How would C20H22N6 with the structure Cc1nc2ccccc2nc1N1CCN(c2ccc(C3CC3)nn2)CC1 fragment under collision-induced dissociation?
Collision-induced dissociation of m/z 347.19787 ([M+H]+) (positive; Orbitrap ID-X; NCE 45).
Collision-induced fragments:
strong (>30%): 162.10248 [C9H12N3+] 186.10253 [C11H12N3+]
medium (5-30%): 58.06508 [C3H8N+] 143.06028 [C9H7N2+] 160.08684 [C9H10N3+] 188.11819 [C11H14N3+] 212.11844 [C13H14N3+] 347.19779 [C20H23N6+]
weak (<5%): 44.04943 [C2H6N+] 119.06024 [C7H7N2+] 121.07577 [C7H9N2+] 133.07578 [C8H9N2+] 135.09167 159.09159 [C10H11N2+] 225.11330 [C13H13N4+]
